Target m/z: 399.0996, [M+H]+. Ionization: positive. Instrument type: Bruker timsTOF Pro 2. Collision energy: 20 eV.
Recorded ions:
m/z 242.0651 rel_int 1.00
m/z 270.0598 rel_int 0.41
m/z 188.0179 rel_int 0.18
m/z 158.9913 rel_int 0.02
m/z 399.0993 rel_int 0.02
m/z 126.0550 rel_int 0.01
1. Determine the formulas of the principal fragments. 270.0598 C12H13FNO3S+, 242.0651 C11H13FNO2S+, 188.0179 C7H7FNO2S+
2. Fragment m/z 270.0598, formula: C12H13FNO3S+
3. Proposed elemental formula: C18H17F3N2O3S
4. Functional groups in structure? amide, sulfonamide, benzene ring, piperidine, aryl fluoride
5. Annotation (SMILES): O=C(Nc1cccc(F)c1F)C1CCN(S(=O)(=O)c2ccccc2F)CC1
6. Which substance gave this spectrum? N-(2,3-difluorophenyl)-1-(2-fluorobenzenesulfonyl)piperidine-4-carboxamide
